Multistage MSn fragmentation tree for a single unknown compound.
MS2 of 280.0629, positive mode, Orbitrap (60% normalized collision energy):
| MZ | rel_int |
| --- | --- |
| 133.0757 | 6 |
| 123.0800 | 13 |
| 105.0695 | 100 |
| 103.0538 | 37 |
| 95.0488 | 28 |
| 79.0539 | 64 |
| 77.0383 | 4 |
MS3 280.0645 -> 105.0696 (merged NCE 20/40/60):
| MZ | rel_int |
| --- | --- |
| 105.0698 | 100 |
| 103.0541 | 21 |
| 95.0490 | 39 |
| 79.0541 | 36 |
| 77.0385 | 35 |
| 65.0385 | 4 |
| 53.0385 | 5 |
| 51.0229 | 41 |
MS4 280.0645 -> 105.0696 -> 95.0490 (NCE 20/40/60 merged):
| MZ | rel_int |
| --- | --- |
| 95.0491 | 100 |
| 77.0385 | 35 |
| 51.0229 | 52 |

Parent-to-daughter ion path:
C13H14NO4S+ -(C5H5NO4S)-> C8H9+
adduct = [M+H]+
formula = C13H13NO4S
smiles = Cc1ccc(S(=O)(=O)NC(=O)c2ccco2)cc1C
